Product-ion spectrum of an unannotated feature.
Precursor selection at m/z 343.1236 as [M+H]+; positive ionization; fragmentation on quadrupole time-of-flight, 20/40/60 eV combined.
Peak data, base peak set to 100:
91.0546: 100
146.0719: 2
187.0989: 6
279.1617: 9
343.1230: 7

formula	C17H18N4O2S
groups	aniline nitrogen, nitrile, sulfonamide, benzene ring, pyridine, piperazine
smiles	N#Cc1ccnc(N2CCN(S(=O)(=O)Cc3ccccc3)CC2)c1
